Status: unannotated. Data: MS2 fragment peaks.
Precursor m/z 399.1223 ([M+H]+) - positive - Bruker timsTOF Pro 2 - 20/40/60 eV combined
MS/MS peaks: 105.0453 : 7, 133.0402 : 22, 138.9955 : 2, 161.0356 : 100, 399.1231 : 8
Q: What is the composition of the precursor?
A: C20H20ClN4O3+
Q: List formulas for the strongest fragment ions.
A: 133.0402 C7H5N2O+; 105.0453 C6H5N2+
Q: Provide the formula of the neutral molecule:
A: C20H19ClN4O3
Q: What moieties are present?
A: amide, benzene ring, imidazole, aryl chloride
Q: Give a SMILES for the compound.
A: O=C(c1ccc(Cl)cc1)N1CCCN(C(=O)c2ccc3[nH]c(=O)[nH]c3c2)CC1
